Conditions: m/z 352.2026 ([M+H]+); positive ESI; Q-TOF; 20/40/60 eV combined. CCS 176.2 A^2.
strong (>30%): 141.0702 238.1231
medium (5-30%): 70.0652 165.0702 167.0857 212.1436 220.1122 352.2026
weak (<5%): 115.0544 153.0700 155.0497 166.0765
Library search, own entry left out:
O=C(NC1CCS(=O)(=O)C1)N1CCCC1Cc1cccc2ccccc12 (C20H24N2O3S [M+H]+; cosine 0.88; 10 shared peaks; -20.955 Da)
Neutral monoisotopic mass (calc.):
351.1947
Which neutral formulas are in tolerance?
C18H26FN3O3 (-1.4 ppm), C12H27FN7O2P (+1.5 ppm), C21H25N3O2 (+1.8 ppm), C19H30NO3P (-2.9 ppm), C18H29ClF3N (+3.6 ppm); 33 CHNOPSFCl formulas within 10 ppm
Which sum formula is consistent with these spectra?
C21H25N3O2
Formula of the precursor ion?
C21H26N3O2+
Can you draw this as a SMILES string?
c1cc(CC2CCCN2C(=O)NC2CCN(C)C2=O)cc2ccccc12
